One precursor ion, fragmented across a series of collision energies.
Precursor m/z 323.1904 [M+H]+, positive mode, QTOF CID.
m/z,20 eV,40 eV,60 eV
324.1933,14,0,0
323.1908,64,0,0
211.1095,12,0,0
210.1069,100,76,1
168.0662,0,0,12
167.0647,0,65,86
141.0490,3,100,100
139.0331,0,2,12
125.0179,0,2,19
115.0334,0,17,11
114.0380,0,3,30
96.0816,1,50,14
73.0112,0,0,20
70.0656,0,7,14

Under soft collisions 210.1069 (C10H16N3S+) leads; under hard collisions 141.0490 (C6H9N2S+) leads.
Fragments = 210.1069 C10H16N3S+; 167.0647 C8H11N2S+; 141.0490 C6H9N2S+; 139.0331 C6H7N2S+; 125.0179 C5H5N2S+; 115.0334 C4H7N2S+; 96.0816 C6H10N+; 70.0656 C4H8N+
Formula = C16H26N4OS
Smiles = Cc1csc(N2CCN(C(C)C(=O)N3CCCCC3)CC2)n1
